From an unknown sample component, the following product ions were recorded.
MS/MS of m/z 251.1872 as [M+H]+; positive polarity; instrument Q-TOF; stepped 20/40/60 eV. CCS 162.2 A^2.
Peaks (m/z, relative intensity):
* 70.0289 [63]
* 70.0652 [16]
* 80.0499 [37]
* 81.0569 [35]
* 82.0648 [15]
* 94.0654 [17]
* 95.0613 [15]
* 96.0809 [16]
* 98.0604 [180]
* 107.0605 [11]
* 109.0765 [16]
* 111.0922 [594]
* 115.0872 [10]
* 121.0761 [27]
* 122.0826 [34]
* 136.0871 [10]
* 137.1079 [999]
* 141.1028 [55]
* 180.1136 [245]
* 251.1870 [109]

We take [M+H]+, so the intact neutral weighs 251.1872 - 1.0073 = 250.1799 Da.
How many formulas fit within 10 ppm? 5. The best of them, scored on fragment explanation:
C13H22N4O +2.2 ppm, 99%
C10H23FN4O2 -2.3 ppm, 3%
C11H27N2O2P -4.4 ppm, 3%
C12H27ClN2O -5.1 ppm, 0%
C12H26O5 +7.6 ppm, 0%
Assigned: C13H22N4O; ppm error +2.2; rings + double bonds 5.
Which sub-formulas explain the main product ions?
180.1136 C9H14N3O+, loss of pyrrolidine (C4H9N)
141.1028 C7H13N2O+, loss of C6H10N2
137.1079 C8H13N2+, loss of C5H10N2O
122.0826 C7H10N2+, loss of C6H13N2O
111.0922 C6H11N2+, loss of C7H12N2O
98.0604 C5H8NO+, loss of C8H15N3
81.0569 C5H7N+, loss of C8H16N3O
80.0499 C5H6N+, loss of C8H17N3O
70.0289 C3H4NO+, loss of C10H19N3
Hence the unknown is Cc1nn(C)c(C)c1C(C)NC(=O)N1CCCC1, corresponding to C13H22N4O.
